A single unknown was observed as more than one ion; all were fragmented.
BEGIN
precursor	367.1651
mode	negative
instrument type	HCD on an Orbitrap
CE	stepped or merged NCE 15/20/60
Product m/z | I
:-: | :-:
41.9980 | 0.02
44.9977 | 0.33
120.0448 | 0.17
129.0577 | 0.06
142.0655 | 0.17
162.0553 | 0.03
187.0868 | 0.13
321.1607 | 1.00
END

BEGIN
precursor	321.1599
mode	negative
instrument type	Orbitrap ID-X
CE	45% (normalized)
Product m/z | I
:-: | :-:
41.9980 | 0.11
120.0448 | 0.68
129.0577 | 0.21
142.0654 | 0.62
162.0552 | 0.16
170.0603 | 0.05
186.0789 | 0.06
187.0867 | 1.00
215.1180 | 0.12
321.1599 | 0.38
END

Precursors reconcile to 322.1669 from 367.1651 as [M+HCOO]-; 322.1672 from 321.1599 as [M-H]-.
{"formula": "C20H22N2O2", "fragments": "from the [M-H]- precursor, 187.0867 C11H11N2O-; 162.0552 C9H8NO2-; 142.0654 C10H8N-; 129.0577 C9H7N-; 120.0448 C7H6NO-", "smiles": "c12cccc(CCC(=O)NCc3ccc(OCC)cc3)c1cc[nH]2", "name": "N-[(4-ETHOXYPHENYL)METHYL]-3-(1H-INDOL-4-YL)PROPANAMIDE"}
